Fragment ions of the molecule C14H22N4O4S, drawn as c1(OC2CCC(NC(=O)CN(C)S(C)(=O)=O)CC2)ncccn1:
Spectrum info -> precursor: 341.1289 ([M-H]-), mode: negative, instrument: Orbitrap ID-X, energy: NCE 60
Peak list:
dominant [30-100%]: 95.024
intermediate [5-30%]: 78.985 [CH3O2S-] / 63.962 [O2S-]
minor [0-5%]: 68.014 [C3H2NO-]
